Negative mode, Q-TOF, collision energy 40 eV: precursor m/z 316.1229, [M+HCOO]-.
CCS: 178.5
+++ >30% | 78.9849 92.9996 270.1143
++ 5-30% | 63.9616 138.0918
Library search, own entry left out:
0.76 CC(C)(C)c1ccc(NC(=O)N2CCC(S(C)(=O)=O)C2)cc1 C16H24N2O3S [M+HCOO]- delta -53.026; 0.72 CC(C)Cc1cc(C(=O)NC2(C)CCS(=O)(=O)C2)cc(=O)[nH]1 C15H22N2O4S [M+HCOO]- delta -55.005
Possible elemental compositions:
C13H21NO3S (+1.8 ppm), C14H14FN5 (+5.1 ppm), C10H20ClF2N3O (-5.9 ppm), C13H18FNO4 (+10.0 ppm); 16 CHNOPSFCl formulas within 10 ppm
Q: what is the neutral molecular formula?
C13H21NO3S
Main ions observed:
270.1143 C13H20NO3S-, 138.0918 C8H12NO-, 78.9849 CH3O2S-, 63.9616 O2S-
RDBE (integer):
4
SMILES:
O=C(NC1CCCS(=O)(=O)C1)C1C2CCCCC21
